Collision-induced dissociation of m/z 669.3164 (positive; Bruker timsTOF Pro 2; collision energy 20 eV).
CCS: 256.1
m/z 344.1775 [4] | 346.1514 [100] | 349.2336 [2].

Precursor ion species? [2M+Na]+. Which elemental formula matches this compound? C19H21N3O2.
